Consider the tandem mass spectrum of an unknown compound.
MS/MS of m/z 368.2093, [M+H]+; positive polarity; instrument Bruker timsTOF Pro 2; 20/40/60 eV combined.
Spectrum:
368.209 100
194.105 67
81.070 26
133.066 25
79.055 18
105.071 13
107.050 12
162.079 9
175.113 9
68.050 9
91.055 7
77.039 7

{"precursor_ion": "C20H26N5O2+", "fragments": "194.105 C8H12N5O+; 133.066 C9H9O+; 81.070 C6H9+", "diagnostic_ions": "77.039 = phenyl", "formula": "C20H25N5O2", "smiles": "COCc1cc(N(C)C2CC(Oc3ccccc3)C2(C)C)n2ncnc2n1"}
